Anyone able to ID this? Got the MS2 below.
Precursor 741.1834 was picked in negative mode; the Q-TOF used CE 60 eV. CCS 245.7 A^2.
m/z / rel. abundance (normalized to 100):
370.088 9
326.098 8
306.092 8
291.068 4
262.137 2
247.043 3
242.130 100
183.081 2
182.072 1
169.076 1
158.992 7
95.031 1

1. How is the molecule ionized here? [2M-H]-
2. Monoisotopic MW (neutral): 371.0951
3. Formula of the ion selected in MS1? C30H35F2N6O10S2-
4. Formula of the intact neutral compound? C15H18FN3O5S
5. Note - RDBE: 8
6. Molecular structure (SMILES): COCCn1nc(C)c(NS(=O)(=O)c2ccc(C(=O)O)cc2F)c1C
7. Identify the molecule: 3-fluoro-4-{[1-(2-methoxyethyl)-3,5-dimethyl-1H-pyrazol-4-yl]sulfamoyl}benzoic acid
